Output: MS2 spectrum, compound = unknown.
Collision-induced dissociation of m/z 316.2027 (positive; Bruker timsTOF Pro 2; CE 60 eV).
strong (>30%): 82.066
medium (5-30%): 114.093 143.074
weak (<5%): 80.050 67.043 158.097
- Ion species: [M+H]+
- Assignment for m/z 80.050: C5H6N+
- The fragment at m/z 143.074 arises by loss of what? C8H17N2O2
- MolecularFormula: C18H25N3O2
- Which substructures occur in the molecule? amide, methoxy, tertiary amine, benzene ring, indole, pyrrolidine
- Any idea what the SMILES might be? C1C(OC)CN(C)C1C(=O)NCCc1c[nH]c2c(C)cccc12
